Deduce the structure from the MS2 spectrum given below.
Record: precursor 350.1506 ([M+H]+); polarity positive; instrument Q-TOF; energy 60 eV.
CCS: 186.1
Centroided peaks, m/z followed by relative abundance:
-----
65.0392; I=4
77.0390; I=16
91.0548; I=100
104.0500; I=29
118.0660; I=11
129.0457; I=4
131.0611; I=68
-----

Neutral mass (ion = [M+H]+): 350.1506 - 1.0073 = 349.1433 Da.
Elemental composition C20H19N3O3 (+2.0 ppm, RDBE 13), picked from 64 formulas within 10 ppm.
Assigned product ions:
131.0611 C8H7N2+, loss of C12H13NO3
129.0457 C8H5N2+, loss of C12H15NO3
118.0660 C8H8N+, loss of C12H12N2O3
104.0500 C7H6N+, loss of C13H14N2O3
91.0548 C7H7+, loss of C13H13N3O3; benzyl/tropylium
77.0390 C6H5+, loss of C14H15N3O3; phenyl
The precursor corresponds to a C20H19N3O3 species with structure COC(=O)CCN(Cc1ccccc1)C(=O)c1cnc2ccccc2n1.
